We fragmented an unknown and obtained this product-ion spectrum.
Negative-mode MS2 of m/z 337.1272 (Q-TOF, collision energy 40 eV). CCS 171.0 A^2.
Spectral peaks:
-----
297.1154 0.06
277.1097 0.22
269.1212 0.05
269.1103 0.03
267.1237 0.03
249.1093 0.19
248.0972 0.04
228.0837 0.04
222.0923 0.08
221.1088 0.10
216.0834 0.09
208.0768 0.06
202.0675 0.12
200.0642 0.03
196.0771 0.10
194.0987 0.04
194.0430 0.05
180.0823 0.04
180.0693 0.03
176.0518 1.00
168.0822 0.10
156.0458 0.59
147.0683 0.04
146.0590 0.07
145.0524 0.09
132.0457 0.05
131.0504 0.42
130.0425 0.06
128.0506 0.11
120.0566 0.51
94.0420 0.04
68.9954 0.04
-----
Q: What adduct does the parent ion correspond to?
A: [M-H]-
Q: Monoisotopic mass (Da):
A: 338.1354
Q: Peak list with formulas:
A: 277.1097 C16H13N4O-; 202.0675 C12H9FNO-; 176.0518 C10H7FNO-; 131.0504 C9H7O-; 120.0566 C6H6N3-
Q: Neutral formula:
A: C16H17F3N4O
Q: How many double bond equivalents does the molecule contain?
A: 9
Q: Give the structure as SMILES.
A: Cc1cccc(C(NC(=O)C2CCc3[nH]nnc3C2)C(F)(F)F)c1
